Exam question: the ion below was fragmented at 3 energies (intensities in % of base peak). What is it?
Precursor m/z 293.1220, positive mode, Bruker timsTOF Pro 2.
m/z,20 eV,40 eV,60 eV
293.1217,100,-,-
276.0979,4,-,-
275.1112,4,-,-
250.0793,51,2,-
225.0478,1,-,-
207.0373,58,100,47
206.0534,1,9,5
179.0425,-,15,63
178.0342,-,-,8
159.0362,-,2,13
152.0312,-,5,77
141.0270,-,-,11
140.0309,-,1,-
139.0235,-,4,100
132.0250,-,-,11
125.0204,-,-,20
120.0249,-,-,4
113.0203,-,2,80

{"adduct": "[M+H]+", "fragments": "250.0793 C12H10F2N3O+, 207.0373 C10H5F2N2O+, 179.0425 C9H5F2N2+, 113.0203 C6H3F2+", "formula": "C14H14F2N4O", "name": "1-[1-(2,6-difluorophenyl)-1H-pyrazole-3-carbonyl]piperazine", "smiles": "O=C(c1ccn(-c2c(F)cccc2F)n1)N1CCNCC1"}
